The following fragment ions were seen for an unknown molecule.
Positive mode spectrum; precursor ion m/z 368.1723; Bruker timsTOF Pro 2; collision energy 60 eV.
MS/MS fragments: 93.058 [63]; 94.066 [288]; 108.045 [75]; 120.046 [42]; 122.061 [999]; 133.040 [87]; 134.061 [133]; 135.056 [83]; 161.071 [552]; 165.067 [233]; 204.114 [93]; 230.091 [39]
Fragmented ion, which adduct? [M+H]+
Identify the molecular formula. C19H21N5O3
In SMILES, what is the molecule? COc1ccc(CNC(=O)N2CCN(c3nc4ccccc4o3)CC2)cn1
Known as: 4-(1,3-benzoxazol-2-yl)-N-[(6-methoxypyridin-3-yl)methyl]piperazine-1-carboxamide
